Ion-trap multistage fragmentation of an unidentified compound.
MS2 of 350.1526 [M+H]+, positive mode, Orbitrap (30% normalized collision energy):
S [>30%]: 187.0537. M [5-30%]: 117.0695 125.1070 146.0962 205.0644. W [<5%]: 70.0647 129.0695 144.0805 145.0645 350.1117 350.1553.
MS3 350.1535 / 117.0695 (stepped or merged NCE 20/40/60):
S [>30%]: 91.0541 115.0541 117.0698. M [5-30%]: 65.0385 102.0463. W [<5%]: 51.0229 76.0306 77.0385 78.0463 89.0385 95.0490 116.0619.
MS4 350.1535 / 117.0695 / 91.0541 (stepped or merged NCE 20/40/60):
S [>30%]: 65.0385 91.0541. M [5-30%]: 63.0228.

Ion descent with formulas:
C17H24N3O3S+, minus C8H15N3O3S gives C9H9+, minus C2H2 gives C7H7+
{"formula": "C17H23N3O3S", "smiles": "CCn1nc(C)c(S(=O)(=O)NCC2Cc3ccccc3CO2)c1C"}
